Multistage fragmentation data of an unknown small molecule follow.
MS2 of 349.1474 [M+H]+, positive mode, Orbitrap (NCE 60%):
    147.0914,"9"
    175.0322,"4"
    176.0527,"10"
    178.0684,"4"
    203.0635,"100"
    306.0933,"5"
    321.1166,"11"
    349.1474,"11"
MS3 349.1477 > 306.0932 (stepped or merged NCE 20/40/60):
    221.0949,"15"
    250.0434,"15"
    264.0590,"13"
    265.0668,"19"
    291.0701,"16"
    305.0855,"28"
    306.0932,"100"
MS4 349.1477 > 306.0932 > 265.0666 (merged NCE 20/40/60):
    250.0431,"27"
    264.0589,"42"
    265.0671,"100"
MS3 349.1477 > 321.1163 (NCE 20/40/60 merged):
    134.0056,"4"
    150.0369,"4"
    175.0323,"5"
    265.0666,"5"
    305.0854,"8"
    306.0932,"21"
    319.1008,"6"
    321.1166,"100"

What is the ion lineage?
C20H21N4S+ -(C3H7)-> C17H14N4S+ -(C2H3N)-> C15H11N3S+
C20H21N4S+ -(C2H4)-> C18H17N4S+
Q: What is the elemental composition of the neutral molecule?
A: C20H20N4S
Q: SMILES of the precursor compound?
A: Cc1nc(-n2cnc3cc(C)c(C)cc32)c2c3c(sc2n1)CCCC3
Q: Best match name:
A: 4-(5,6-dimethyl-1H-benzimidazol-1-yl)-2-methyl-5,6,7,8-tetrahydro[1]benzothieno[2,3-d]pyrimidine
